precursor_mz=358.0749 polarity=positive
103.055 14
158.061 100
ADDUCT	[M+H]+
CANDIDATE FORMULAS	C18H15NO5S (+1.5 ppm), C13H16ClF4N3S (-3.7 ppm), C12H17F2NO7S (-4.9 ppm), C17H16N3O2PS (-6.9 ppm), C11H16FNO11 (-8.7 ppm); 116 CHNOPSFCl formulas within 10 ppm
FORMULA	C18H15NO5S
FRAGMENTS	158.061 C10H8NO+
SMILES	CS(=O)(=O)c1ccc(C(=O)OCc2ncc(-c3ccccc3)o2)cc1
INSTRUMENT	Bruker timsTOF Pro 2
COLLISION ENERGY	20 eV
CCS	192.9
